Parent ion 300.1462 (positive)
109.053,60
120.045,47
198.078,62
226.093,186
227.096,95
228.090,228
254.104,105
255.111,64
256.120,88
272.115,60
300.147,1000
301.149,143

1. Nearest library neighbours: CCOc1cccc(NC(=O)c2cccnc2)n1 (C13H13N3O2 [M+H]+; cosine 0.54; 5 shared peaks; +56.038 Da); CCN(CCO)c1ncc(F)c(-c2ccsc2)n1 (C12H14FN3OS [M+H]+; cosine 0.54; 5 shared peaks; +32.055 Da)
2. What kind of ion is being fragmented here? [M+H]+
3. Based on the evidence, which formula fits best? C15H17N5O2
4. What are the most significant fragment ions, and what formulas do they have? 256.120 C13H14N5O+, 254.104 C13H12N5O+, 228.090 C11H10N5O+
5. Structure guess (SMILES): CCn1cnc2c(Nc3ccc(OCCO)cc3)ncnc21
6. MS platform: Bruker timsTOF Pro 2
7. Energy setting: 20/40/60 eV combined
8. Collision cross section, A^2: 176.8
